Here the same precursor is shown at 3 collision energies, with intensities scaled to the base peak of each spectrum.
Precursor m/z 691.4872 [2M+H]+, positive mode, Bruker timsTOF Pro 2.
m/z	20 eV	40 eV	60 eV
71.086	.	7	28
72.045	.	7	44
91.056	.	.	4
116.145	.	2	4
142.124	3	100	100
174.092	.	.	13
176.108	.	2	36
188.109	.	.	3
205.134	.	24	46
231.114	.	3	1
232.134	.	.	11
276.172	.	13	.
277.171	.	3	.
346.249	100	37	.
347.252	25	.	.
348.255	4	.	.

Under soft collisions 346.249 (C20H32N3O2+) leads; under hard collisions 142.124 (C8H16NO+) leads.
{"fragments": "346.249 C20H32N3O2+, 276.172 C15H22N3O2+, 205.134 C12H17N2O+, 176.108 C11H14NO+, 174.092 C11H12NO+, 142.124 C8H16NO+, 72.045 C3H6NO+, 71.086 C5H11+", "formula": "C20H31N3O2", "smiles": "N(CC)(C(=O)NCC1CC(=O)N(C)C1c1ccccc1)C(CC)CC"}
